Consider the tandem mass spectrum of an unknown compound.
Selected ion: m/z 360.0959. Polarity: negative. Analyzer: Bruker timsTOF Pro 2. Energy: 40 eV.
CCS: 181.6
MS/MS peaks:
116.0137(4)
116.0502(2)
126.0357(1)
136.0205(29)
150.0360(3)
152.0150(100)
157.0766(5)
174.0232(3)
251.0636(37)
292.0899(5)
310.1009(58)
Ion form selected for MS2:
[M-H]-
Give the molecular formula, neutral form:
C18H14F3N3O2
Write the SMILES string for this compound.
Cc1nn(-c2ccccc2)cc1C(=O)Nc1ccc(F)cc1OC(F)F
